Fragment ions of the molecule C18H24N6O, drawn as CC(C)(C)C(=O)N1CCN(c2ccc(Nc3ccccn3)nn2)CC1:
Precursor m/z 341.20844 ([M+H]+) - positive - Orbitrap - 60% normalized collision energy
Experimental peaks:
41.03869	2
44.04956	3
56.04949	2
57.06991	100
70.06509	5
83.06034	3
96.04433	8
145.07613	2
156.05559	9
158.07126	2
171.06667	22
173.08235	4
188.09331	4
200.09352	3
212.09352	2
214.10904	18
240.12473	2
255.13568	2
257.15125	32
